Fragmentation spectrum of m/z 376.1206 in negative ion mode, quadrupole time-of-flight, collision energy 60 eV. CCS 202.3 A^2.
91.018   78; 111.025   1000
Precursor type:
[M-H]-
Write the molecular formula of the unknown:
C19H20FNO6
Write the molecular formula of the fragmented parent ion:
C19H19FNO6-
Annotated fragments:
111.025 C6H4FO-; 91.018 C6H3O-
Which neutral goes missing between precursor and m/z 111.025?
C13H15NO5
Top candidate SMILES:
O=C(NC(C(=O)O)C1CCCOC1)c1ccc(COc2ccc(F)cc2)o1
Name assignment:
2-({5-[(4-fluorophenoxy)methyl]furan-2-yl}formamido)-2-(oxan-3-yl)acetic acid
